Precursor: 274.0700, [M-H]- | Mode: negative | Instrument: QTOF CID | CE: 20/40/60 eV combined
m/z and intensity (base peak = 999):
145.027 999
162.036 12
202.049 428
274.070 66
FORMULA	C12H12F3NO3
PRECURSOR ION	C12H11F3NO3-
SMILES	CN(CCC(=O)O)C(=O)c1ccccc1C(F)(F)F
